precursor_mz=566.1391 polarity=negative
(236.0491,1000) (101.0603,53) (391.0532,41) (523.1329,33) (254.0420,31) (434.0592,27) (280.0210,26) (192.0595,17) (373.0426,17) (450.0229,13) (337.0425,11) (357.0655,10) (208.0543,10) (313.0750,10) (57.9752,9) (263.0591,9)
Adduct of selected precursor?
[M-H]-
Neutral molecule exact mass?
567.1458
Empirical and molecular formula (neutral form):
C23H29N5O8S2
Notes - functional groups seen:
ester; amide; lactam; carbamate; thioether; thiazole
Give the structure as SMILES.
C(C)C=C(C(=O)NC1C(=O)N2C(C(=O)OCOC(=O)C(C)(C)C)=C(COC(N)=O)CSC12)c1csc(N)n1
What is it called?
Cefcapene pivoxil
Instrument:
Orbitrap ID-X
CE:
20% (normalized)
